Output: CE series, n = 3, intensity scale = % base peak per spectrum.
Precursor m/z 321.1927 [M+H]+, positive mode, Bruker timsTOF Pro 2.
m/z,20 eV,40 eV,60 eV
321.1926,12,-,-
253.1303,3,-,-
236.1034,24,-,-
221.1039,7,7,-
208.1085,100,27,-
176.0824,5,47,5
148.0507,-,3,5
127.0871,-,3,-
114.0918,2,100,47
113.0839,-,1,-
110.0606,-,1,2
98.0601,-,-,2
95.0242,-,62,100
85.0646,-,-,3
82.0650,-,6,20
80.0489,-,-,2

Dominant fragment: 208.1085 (C10H14N3O2+) at low energy, 95.0242 (C4H3N2O+) at high energy.
- Exercise: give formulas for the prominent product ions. 236.1034 C11H14N3O3+, 208.1085 C10H14N3O2+, 176.0824 C9H10N3O+, 114.0918 C6H12NO+, 95.0242 C4H3N2O+, 82.0650 C5H8N+
- Empirical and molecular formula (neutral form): C16H24N4O3
- Assigned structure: C(OC)C1(C(N)=O)CCCN1C(=O)c1ccnn1C1CCCC1
